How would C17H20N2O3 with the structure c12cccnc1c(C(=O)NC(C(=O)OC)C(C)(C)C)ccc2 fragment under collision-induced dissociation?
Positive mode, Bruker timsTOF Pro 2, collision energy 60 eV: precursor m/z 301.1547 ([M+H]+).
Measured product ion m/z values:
above 30% of base peak: 128.050
5-30%: 77.039,101.039,156.045
below 5%: 75.023,102.034,155.061
Collision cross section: 173.4
